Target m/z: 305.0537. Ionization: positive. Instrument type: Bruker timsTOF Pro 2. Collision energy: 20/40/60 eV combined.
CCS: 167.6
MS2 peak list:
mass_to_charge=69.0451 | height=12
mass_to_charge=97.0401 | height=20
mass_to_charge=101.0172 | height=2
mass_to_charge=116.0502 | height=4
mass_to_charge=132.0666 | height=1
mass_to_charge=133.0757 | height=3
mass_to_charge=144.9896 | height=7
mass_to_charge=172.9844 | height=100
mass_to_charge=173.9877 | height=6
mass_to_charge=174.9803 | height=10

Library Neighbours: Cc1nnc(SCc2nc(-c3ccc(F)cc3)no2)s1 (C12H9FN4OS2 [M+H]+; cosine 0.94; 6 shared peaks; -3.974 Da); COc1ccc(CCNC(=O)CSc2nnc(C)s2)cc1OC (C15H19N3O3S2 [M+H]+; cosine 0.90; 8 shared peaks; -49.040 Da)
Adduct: [M+H]+
Formula: C13H12N4OS2
Smiles: Cc1nnc(SCc2nc(-c3ccccc3C)no2)s1
